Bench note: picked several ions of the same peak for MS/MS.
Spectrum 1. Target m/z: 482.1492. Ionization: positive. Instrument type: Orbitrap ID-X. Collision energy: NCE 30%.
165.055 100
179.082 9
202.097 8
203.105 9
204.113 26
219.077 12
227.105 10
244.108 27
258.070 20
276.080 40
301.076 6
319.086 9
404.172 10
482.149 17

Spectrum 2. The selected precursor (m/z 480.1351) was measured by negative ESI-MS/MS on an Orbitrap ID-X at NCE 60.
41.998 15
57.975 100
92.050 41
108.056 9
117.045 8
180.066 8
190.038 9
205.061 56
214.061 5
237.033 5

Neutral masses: 481.1419 from 482.1492 as [M+H]+, 481.1424 from 480.1351 as [M-H]-.
1. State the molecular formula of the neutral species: C23H23N5O5S
2. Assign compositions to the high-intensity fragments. from the [M+H]+ precursor, 258.070 C13H12N3OS+, 244.108 C13H14N3O2+, 204.113 C11H14N3O+, 202.097 C11H12N3O+, 179.082 C9H11N2O2+
3. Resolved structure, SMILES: c1ccccc1-n1c(=O)c(NC(=O)CSc2nnc(-c3ccc(OC)c(OC)c3)o2)c(C)n1C
